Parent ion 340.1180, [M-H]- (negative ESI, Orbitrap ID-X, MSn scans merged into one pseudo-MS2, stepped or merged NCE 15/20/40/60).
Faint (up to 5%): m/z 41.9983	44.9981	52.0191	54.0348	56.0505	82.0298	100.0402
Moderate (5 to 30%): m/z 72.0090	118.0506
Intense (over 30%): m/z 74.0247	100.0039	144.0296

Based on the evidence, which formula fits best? C19H19NO5. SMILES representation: CC(O)C(NC(=O)OCC1c2ccccc2-c2ccccc21)C(=O)O. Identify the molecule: Fmoc-D-allo-Thr-OH.
